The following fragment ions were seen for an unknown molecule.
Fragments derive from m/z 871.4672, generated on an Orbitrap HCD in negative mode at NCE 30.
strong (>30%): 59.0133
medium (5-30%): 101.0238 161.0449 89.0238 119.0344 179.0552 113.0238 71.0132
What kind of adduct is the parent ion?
[M+HCOO]-
Ion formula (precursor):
C44H71O17-
Write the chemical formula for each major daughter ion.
161.0449 C6H9O5-, 119.0344 C4H7O4-, 101.0238 C4H5O3-, 89.0238 C3H5O3-, 59.0133 C2H3O2-
Formula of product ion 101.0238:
C4H5O3-
What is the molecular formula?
C43H70O15
Identify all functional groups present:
ester, alcohol, glycoside, steroid-type tetracycle
Give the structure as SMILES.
CC(=O)OC1C(OC2CCC34CC35CCC3(C)C(C6(C)CCC(C(C)(C)O)O6)C(O)CC3(C)C5CC(OC3OC(CO)C(O)C(O)C3O)C4C2(C)C)OCC(O)C1O
Identify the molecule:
Astragaloside II
Family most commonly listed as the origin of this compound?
Fabaceae
